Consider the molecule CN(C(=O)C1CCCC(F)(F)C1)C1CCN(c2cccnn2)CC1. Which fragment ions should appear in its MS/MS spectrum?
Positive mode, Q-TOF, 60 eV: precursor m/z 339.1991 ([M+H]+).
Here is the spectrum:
- above 30% of base peak: 108.056
- 5-30%: 79.055 / 81.046 / 99.061 / 134.072 / 162.103
- below 5%: 77.040 / 96.056 / 107.061 / 120.056
Collision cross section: 180.6
